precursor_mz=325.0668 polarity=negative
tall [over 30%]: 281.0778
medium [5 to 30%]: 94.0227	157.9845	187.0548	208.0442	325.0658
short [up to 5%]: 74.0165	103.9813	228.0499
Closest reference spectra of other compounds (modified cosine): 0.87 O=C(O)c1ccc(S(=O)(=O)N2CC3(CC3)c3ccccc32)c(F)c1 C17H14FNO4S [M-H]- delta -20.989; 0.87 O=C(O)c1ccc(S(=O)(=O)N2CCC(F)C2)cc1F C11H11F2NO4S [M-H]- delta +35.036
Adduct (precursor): [M-H]-
Determine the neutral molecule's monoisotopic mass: 326.0737
What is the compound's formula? C14H15FN2O4S
Q: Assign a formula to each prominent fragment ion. 281.0778 C13H14FN2O2S-; 157.9845 C6H3FO2S-; 94.0227 C6H3F-
What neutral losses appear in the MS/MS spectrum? CO2 (carbon dioxide) to 281.0778
SMILES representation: N#CCCN(CC1CC1)S(=O)(=O)c1ccc(C(=O)O)cc1F
Instrument: Bruker timsTOF Pro 2
CE: stepped 20/40/60 eV
Collision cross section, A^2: 176.4
